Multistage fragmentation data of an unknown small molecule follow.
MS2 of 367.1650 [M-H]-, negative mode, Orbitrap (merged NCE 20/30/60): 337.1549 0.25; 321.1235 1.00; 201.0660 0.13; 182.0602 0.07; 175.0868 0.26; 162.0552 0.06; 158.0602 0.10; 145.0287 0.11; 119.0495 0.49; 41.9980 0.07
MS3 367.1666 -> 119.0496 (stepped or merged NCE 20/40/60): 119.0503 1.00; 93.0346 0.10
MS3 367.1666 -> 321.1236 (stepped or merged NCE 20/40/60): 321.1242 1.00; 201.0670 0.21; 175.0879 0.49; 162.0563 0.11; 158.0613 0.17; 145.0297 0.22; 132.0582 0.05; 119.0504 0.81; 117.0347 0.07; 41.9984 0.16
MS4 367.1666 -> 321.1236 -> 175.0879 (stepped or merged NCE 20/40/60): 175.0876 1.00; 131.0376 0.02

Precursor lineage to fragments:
C21H23N2O4- -(C13H16N2O3)-> C8H7O-
C21H23N2O4- -(C2H6O)-> C19H17N2O3-
So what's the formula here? C21H24N2O4. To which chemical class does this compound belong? Alkaloids and derivatives / Macroline alkaloids. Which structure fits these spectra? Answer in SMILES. CC=C1CN2C3Cc4c([nH]c5ccccc45)C2(O)CC1C3(CO)C(=O)OC. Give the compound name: 19Z-16-epi-Voacarpine.
